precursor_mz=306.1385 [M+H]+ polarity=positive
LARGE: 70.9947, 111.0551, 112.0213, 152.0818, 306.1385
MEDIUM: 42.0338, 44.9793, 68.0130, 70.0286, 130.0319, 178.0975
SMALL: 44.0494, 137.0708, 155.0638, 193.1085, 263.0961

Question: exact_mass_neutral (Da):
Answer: 305.1310
Question: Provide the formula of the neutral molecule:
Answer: C14H19N5OS
Question: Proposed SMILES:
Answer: COc1cc(N2CCN(Cc3csc(C)n3)CC2)ncn1
Question: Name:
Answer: 4-methoxy-6-{4-[(2-methyl-1,3-thiazol-4-yl)methyl]piperazin-1-yl}pyrimidine
Question: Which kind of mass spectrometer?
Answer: Orbitrap ID-X, MSn scans merged into one pseudo-MS2
Question: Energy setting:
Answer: merged NCE 20/30/40/60
